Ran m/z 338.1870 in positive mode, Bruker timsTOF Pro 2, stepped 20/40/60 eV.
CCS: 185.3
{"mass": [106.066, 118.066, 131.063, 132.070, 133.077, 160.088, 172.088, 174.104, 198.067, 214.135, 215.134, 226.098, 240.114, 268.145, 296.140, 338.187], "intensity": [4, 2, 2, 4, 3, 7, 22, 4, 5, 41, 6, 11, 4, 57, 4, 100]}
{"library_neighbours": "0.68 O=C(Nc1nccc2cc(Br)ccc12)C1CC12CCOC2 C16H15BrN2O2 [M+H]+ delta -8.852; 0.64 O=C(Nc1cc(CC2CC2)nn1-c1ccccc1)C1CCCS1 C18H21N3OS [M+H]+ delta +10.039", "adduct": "[M+H]+", "neutral_mass": "337.1790", "candidate_formulas": "C20H23N3O2 (+2.1 ppm), C10H24FN9OS (-3.4 ppm), C13H28FN5S2 (+8.0 ppm), C18H22F3N3 (+9.3 ppm); 30 CHNOPSFCl formulas within 10 ppm", "formula": "C20H23N3O2", "smiles": "O=C(Nc1cc(CC2CC2)nn1-c1ccccc1)C1CC12CCOC2", "name": "N-[3-(cyclopropylmethyl)-1-phenyl-1H-pyrazol-5-yl]-5-oxaspiro[2.4]heptane-1-carboxamide"}
